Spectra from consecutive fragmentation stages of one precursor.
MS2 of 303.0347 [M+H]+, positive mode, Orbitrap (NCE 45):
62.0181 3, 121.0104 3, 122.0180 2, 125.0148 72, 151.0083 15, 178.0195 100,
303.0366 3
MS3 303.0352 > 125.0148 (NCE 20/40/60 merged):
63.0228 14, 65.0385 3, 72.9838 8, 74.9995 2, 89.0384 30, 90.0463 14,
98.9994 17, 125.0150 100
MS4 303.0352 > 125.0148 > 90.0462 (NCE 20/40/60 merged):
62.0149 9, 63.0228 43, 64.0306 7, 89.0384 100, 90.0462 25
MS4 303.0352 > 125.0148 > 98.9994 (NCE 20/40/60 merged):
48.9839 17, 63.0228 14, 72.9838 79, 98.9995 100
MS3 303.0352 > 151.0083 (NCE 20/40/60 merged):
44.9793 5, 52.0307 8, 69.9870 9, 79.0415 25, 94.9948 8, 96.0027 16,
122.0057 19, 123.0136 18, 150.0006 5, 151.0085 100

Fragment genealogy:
C15H12ClN2OS+ -(C8H6N2OS)-> C7H6Cl+ -(Cl)-> C7H6+
C15H12ClN2OS+ -(C8H6N2OS)-> C7H6Cl+ -(C2H2)-> C5H4Cl+
Proposed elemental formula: C15H11ClN2OS
Best-matching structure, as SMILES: c1ccc2c(=O)n(Cc3ccccc3Cl)c(=S)[nH]c2c1
